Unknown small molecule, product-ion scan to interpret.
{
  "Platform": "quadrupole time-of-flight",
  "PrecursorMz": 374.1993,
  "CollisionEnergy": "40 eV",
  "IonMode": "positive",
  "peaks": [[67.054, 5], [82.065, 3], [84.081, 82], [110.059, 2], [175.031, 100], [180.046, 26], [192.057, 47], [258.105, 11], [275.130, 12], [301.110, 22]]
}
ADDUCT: [M+H]+
FORMULA: C19H24FN5O2
SMILES: CC(C)(C)NC(=O)N1CCC(NC(=O)c2cc3nccnc3cc2F)CC1
NAME: N-[1-(tert-butylcarbamoyl)piperidin-4-yl]-7-fluoroquinoxaline-6-carboxamide
